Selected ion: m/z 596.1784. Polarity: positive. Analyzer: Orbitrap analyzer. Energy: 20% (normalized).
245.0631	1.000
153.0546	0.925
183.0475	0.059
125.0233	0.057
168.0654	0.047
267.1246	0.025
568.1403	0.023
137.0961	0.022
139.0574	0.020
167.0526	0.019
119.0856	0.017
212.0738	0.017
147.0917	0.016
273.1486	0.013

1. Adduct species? [M+H]+
2. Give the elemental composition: C31H33NO7S2
3. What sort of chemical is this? Biphenyls and derivatives
4. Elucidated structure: CCOC(=O)c1ccc(CN(Cc2ccc(-c3cccc(S(C)(=O)=O)c3)cc2)S(=O)(=O)c2c(C)cc(C)cc2C)o1
